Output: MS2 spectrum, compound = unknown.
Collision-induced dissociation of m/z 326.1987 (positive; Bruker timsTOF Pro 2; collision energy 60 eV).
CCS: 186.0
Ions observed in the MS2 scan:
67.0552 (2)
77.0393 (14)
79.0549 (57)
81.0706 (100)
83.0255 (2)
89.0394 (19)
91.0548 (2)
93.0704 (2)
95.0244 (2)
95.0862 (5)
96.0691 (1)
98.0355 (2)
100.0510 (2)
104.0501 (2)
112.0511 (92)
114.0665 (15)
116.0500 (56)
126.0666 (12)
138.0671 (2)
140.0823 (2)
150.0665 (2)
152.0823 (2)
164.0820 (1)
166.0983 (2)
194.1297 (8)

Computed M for [M+H]+: 326.1987 - 1.0073 = 325.1914
Within 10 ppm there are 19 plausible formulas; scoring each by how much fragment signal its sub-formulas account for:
C15H24FN5O2 +0.1 ppm, 99%
C16H28N3O2P -1.5 ppm, 99%
C17H28ClN3O -2.1 ppm, 85%
C18H23N5O +3.6 ppm, 99%
C15H27N5OS -6.8 ppm, 99%
Coverage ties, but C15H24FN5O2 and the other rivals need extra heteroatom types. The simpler C18H23N5O is right (+3.6 ppm; RDBE 10).
Fragments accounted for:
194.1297 C10H16N3O+, loss of C8H8N2
126.0666 C5H8N3O+, loss of C13H16N2
116.0500 C8H6N+, loss of C10H18N4O
114.0665 C4H8N3O+, loss of C14H16N2
112.0511 C4H6N3O+, loss of C14H18N2
89.0394 C7H5+, loss of C11H19N5O
81.0706 C6H9+, loss of C12H15N5O
79.0549 C6H7+, loss of C12H17N5O
77.0393 C6H5+, loss of C12H19N5O; phenyl
Substructures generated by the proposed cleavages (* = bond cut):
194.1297 *C1CCCCC1Cc1n[nH]c(=O)n1C
126.0666 *C(*)Cc1n[nH]c(=O)n1C
116.0500 *Cc1ccc(C#N)cc1
114.0665 *Cc1n[nH]c(=O)n1C
It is 4-({[(1R,2R)-2-[(4-methyl-5-oxo-4,5-dihydro-1H-1,2,4-triazol-3-yl)methyl]cyclohexyl]amino}methyl)benzonitrile, C18H23N5O; SMILES string Cn1c(CC2CCCCC2NCc2ccc(C#N)cc2)n[nH]c1=O.
